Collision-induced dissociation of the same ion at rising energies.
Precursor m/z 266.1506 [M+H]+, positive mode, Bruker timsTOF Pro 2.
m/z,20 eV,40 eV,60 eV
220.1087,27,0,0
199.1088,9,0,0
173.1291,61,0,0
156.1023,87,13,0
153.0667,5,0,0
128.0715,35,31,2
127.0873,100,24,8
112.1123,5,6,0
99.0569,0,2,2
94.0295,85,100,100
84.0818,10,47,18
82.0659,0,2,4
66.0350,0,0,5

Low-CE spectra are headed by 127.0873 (C6H11N2O+); high-CE spectra are headed by 94.0295 (C5H4NO+).
1. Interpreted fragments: 220.1087 C11H14N3O2+; 173.1291 C8H17N2O2+; 156.1023 C8H14NO2+; 128.0715 C6H10NO2+; 127.0873 C6H11N2O+; 94.0295 C5H4NO+; 84.0818 C5H10N+
2. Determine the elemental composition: C13H19N3O3
3. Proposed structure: CCOC(=O)N1CCC(NC(=O)c2ccc[nH]2)CC1
